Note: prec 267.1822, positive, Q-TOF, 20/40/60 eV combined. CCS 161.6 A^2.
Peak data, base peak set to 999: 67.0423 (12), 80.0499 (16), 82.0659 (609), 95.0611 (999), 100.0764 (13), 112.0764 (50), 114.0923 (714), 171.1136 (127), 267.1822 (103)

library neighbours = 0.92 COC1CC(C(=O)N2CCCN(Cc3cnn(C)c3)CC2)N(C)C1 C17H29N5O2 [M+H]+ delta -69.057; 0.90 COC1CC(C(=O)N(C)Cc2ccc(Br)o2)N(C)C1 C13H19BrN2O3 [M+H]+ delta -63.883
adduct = [M+H]+
neutral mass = 266.1743
candidate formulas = C13H22N4O2 (+2.4 ppm), C12H27ClN2O2 (-4.4 ppm), C12H26O6 (+7.5 ppm); 6 CHNOPSFCl formulas within 10 ppm
formula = C13H22N4O2
smiles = C1C(OC)CC(C(=O)N(C)Cc2cnn(C)c2)N1C
name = (2S,4S)-4-methoxy-N,1-dimethyl-N-[(1-methyl-1H-pyrazol-4-yl)methyl]pyrrolidine-2-carboxamide
